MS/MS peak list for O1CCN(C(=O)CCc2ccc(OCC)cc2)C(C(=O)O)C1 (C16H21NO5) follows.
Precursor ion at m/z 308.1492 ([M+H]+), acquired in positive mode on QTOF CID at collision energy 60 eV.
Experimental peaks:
strong (>30%): 107.049 [C7H7O+]
medium (5-30%): 77.039 [C6H5+] 86.060 [C4H8NO+]
weak (<5%): 79.055 [C6H7+] 156.081 [C11H10N+]
